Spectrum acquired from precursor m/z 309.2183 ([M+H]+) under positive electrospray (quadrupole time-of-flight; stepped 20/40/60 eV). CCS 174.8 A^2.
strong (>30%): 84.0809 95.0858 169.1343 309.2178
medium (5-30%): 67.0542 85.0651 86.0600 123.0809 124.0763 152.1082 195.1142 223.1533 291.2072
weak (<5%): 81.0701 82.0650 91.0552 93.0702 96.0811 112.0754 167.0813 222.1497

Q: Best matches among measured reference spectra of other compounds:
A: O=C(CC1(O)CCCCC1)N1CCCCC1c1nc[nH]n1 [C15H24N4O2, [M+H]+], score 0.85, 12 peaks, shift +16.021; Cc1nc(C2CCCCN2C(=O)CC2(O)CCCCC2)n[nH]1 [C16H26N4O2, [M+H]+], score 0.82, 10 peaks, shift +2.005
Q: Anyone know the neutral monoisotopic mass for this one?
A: 308.2100
Q: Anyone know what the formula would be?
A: C17H28N2O3
Q: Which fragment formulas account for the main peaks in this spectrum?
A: 291.2072 C17H27N2O2+, 195.1142 C10H15N2O2+, 169.1343 C9H17N2O+, 152.1082 C9H14NO+, 124.0763 C7H10NO+, 95.0858 C7H11+, 84.0809 C5H10N+, 67.0542 C5H7+
Q: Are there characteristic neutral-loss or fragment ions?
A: 84.0809 = tetrahydropyridinium (piperidine type)
Q: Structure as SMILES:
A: O=C(C(O)C1CCCCC1)N1CCC(N2CCCC2=O)CC1
